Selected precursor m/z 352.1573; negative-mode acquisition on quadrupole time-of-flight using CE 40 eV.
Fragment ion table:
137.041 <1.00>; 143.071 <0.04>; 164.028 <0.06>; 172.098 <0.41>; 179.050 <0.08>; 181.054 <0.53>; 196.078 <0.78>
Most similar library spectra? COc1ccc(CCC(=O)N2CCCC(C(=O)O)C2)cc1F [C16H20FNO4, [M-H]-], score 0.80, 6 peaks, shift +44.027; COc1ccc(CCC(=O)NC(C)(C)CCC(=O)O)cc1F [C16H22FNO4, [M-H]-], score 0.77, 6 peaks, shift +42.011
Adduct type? [M-H]-
Monoisotopic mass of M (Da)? 353.1639
Which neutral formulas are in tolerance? C19H28FNS2 (-0.4 ppm), C18H24FNO5 (+2.1 ppm), C13H25ClFN5O3 (+4.5 ppm), C11H21F2N7O4 (+6.4 ppm), C22H24FNS (+9.1 ppm); 47 CHNOPSFCl formulas within 10 ppm
State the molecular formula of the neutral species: C18H24FNO5
Fragment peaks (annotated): 196.078 C10H11FNO2-, 181.054 C9H8FNO2-, 172.098 C8H14NO3-, 164.028 C9H5FO2-, 137.041 C8H6FO-
Candidate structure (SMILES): COc1ccc(CCC(=O)NCC(C(=O)O)C2CCOCC2)cc1F
